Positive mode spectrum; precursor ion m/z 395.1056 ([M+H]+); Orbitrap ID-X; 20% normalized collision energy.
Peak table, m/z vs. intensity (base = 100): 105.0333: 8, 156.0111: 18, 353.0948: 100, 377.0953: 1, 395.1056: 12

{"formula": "C21H18N2O4S", "groups": "amide, ketone, aniline nitrogen, sulfonamide, benzene ring", "smiles": "CC(=O)Nc1ccc(S(=O)(=O)Nc2ccc(C(=O)c3ccccc3)cc2)cc1"}
